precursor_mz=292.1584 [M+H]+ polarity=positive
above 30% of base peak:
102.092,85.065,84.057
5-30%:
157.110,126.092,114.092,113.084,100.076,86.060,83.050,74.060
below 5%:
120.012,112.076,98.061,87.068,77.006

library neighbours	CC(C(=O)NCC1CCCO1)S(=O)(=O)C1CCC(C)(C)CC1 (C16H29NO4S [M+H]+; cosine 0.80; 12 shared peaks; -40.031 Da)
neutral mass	291.1504
formula	C13H25NO4S
precursor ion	C13H26NO4S+
smiles	O=S(=O)(CC(C)(C)C)C(C)C(=O)NCC1CCCO1
name	2-(2,2-dimethylpropanesulfonyl)-N-[(oxolan-2-yl)methyl]propanamide
instrument	Bruker timsTOF Pro 2
collision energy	40 eV
ccs	167.8
